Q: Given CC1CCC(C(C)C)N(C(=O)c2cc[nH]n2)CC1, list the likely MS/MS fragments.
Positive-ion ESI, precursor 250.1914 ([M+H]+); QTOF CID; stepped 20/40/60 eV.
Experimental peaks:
30-100% | 95.024 124.051 250.192
5-30% | 112.051
0-5% | 83.086
CCS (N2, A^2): 156.0
